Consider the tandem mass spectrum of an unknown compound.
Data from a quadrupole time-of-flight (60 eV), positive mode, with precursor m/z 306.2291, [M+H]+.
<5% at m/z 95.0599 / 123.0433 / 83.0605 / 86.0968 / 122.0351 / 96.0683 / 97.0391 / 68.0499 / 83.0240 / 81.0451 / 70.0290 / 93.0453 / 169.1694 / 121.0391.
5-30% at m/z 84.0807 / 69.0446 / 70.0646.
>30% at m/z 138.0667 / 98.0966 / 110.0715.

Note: [M+H]+ assumed; M = 306.2291 - 1.0073 = 305.2218 Da.
Candidates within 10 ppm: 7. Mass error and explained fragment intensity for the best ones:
C16H27N5O +0.9 ppm, 100%
C13H28FN5O2 -2.9 ppm, 39%
C16H32FNOS +9.7 ppm, 45%
Flag: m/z 138.0667 has no C16H32FNOS-derived formula; C16H27N5O gives C6H8N3O+.
Fragment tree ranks C16H27N5O first (+0.9 ppm, RDBE 6).
Peak-by-peak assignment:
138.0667 C6H8N3O+, loss of C10H20N2
110.0715 C5H8N3+, loss of C11H20N2O
98.0966 C6H12N+, loss of C10H16N4O
95.0599 C5H7N2+, loss of C11H21N3O
84.0807 C5H10N+, loss of C11H18N4O; tetrahydropyridinium (piperidine type)
70.0646 C4H8N+, loss of C12H20N4O; pyrrolinium (proline/pyrrolidine immonium)
69.0446 C3H5N2+, loss of C13H23N3O
The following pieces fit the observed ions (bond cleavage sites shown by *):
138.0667 *C(=O)Nc1cc(C)n(C)n1
110.0715 *Nc1cc(C)n(C)n1
98.0966 *CN1CCCCC1
95.0599 *c1cc(C)n(C)n1
It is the C16H27N5O compound drawn as Cc1cc(NC(=O)N2CCC(CN3CCCCC3)C2)nn1C.
